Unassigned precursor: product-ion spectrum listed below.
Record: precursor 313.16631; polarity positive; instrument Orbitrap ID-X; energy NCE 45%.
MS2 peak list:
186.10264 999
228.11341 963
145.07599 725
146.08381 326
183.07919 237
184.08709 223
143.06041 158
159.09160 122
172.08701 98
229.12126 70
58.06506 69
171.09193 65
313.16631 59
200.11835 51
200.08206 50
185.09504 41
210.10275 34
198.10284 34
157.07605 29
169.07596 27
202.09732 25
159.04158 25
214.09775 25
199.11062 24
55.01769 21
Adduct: [M+H]+
Neutral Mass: 312.1586
Precursor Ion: C17H21N4O2+
Fragments: 228.11341 C13H14N3O+, 186.10264 C11H12N3+, 145.07599 C9H9N2+
Formula: C17H20N4O2
Rdbe: 10
Groups: amide; benzene ring; morpholine
Smiles: Cc1nc2ccccc2nc1N1CCOC(C(=O)NC2CC2)C1
Name: N-cyclopropyl-4-(3-methylquinoxalin-2-yl)morpholine-2-carboxamide
